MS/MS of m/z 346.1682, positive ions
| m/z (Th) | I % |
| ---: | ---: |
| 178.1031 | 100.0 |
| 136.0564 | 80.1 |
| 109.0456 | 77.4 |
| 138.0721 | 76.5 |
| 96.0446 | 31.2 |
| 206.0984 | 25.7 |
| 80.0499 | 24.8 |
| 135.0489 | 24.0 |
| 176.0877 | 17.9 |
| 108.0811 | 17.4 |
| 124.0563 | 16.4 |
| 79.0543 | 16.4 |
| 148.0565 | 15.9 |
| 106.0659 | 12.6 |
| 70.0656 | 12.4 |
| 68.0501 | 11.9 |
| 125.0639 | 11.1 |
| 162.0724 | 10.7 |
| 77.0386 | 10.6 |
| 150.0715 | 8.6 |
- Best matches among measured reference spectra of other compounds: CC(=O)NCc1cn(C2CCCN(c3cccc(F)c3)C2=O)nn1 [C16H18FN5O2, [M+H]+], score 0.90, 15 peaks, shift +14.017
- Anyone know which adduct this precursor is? [M+H]+
- Calculate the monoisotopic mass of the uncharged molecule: 345.1601
- Proposed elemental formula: C17H20FN5O2
- Formula, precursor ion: C17H21FN5O2+
- Major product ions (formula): 178.1031 C11H13FN+, 138.0721 C8H9FN+, 136.0564 C8H7FN+, 109.0456 C7H6F+, 96.0446 C5H6NO+
- Total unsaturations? 10
- Name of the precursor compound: N-({1-[1-(4-fluoro-2-methylphenyl)-2-oxopiperidin-3-yl]-1H-1,2,3-triazol-4-yl}methyl)acetamide
- Molecular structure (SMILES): CC(=O)NCc1cn(C2CCCN(c3ccc(F)cc3C)C2=O)nn1
- MS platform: Bruker timsTOF Pro 2
- Which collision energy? 60 eV
- Collision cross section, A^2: 184.6
